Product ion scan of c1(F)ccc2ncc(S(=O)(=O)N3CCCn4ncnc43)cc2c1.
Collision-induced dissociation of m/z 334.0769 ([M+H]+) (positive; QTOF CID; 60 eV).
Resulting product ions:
70.0407 6
82.0408 6
84.0562 5
96.0563 11
97.0638 6
109.0511 9
123.0671 100
147.0484 3
